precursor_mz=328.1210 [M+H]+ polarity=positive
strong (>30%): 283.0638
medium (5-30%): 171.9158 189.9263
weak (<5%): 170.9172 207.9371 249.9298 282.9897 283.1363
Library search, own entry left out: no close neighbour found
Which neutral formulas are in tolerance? C18H18ClN3O (-0.4 ppm), C16H22FNOS2 (+3.2 ppm), C14H19FN3O3P (-3.3 ppm), C8H18F5N5OS (-4.6 ppm); 21 CHNOPSFCl formulas within 5 ppm
Chemical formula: C18H18ClN3O
Ontology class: Quinolines and derivatives / Aminoquinolines and derivatives
Structure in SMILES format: CCNCc1cc(Nc2ccnc3cc(Cl)ccc23)ccc1O
Title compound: desethylamodiaquine
Which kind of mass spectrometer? Orbitrap ID-X
CE: 30% (normalized)
